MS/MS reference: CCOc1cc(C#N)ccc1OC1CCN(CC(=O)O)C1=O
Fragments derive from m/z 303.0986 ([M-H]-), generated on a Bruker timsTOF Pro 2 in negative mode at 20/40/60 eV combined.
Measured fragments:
{105.022 : 309; 133.017 : 965; 134.025 : 502; 162.057 : 1000; 303.099 : 101}
